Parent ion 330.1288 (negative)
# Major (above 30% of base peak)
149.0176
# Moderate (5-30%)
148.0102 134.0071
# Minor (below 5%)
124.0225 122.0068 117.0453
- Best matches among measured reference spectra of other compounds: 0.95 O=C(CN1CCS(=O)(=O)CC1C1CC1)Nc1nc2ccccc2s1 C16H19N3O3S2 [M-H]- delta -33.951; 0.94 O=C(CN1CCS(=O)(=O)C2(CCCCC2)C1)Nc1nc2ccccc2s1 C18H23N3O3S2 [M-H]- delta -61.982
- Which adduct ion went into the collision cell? [M-H]-
- So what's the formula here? C17H21N3O2S
- Interpret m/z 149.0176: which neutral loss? C10H15NO2
- Assigned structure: O=C(CC1CCCCC1)NCC(=O)Nc1nc2ccccc2s1
- Name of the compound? N-{[(1,3-benzothiazol-2-yl)carbamoyl]methyl}-2-cyclohexylacetamide
- Instrument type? Bruker timsTOF Pro 2
- Which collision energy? 60 eV
- Collision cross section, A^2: 186.5
